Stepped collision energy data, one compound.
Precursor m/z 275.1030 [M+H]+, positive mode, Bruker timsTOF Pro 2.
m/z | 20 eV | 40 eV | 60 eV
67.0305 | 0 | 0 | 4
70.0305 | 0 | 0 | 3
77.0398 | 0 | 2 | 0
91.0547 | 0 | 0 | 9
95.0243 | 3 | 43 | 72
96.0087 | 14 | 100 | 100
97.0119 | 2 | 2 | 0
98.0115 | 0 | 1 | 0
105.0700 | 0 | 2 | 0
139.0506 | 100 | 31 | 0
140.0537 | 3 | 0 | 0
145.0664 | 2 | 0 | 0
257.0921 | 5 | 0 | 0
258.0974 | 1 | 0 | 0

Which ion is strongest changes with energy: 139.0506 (C6H7N2O2+) at the low end, 96.0087 (C4H2NO2+) at the high end.
fragments: 139.0506 C6H7N2O2+, 96.0087 C4H2NO2+, 95.0243 C4H3N2O+
formula: C14H14N2O4
smiles: O=C(c1cocn1)N1CCOc2ccccc2C1CO
